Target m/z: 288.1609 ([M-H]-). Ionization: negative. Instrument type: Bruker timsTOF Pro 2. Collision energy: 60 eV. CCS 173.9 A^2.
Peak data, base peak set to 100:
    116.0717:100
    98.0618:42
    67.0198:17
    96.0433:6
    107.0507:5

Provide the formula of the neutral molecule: C17H23NO3
Which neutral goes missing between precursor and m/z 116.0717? C12H12O
Please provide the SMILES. CC(CCC(=O)O)NC(=O)CC1CC(c2ccccc2)C1
